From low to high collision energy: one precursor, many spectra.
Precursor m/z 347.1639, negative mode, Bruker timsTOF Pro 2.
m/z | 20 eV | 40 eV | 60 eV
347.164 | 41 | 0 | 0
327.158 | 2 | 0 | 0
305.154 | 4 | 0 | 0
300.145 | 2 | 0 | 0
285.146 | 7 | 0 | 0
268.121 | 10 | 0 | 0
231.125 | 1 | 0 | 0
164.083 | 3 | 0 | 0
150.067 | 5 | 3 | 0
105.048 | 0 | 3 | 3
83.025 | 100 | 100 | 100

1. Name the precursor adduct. [M-H]-
2. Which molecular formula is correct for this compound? C16H21FN6O2
3. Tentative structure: Cc1nc(CN2CC(F)CC2CNC(=O)c2n[nH]c3c2CCC3)no1
